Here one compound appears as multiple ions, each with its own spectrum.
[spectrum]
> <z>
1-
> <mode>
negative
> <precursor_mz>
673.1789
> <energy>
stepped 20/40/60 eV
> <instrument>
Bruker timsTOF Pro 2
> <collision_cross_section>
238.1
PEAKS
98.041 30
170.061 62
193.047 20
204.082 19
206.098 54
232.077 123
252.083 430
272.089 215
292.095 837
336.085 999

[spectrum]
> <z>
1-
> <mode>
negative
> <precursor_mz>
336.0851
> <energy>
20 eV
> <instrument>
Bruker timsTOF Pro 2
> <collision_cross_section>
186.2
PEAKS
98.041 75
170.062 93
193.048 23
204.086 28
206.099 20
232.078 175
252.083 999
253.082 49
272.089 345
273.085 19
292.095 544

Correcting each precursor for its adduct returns 337.0931 from 673.1789 as [2M-H]-; 337.0924 from 336.0851 as [M-H]-.
Formula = C17H14F3NO3
Fragments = from the [2M-H]- precursor, 336.085 C17H13F3NO3-; 292.095 C16H13F3NO-; 272.089 C16H12F2NO-; 252.083 C16H11FNO-; 232.077 C16H10NO-
Smiles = O=C(c1ccc2ccccc2c1)N1CCC(C(=O)O)(C(F)(F)F)C1
